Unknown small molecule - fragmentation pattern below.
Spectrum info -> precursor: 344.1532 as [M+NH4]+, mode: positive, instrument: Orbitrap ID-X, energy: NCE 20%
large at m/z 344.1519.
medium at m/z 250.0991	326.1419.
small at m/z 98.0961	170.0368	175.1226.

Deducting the [M+NH4]+ adduct from the precursor gives 344.1532 - 18.0338 = 326.1194 Da.
formula_candidates=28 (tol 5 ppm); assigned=C17H18N4OS; error=-2.3 ppm; rdbe=11
Fragment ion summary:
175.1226 C11H15N2+, loss of C6H7N3OS
98.0961 C6H12N+, loss of C11H10N4OS
Cleaved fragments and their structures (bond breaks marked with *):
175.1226 *CC1CCN(c2ncccc2*)CC1
98.0961 *CC1CCN(*)CC1
The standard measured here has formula C17H18N4OS and structure N#Cc1cccnc1N1CCC(CNC(=O)c2cccs2)CC1.
Alternative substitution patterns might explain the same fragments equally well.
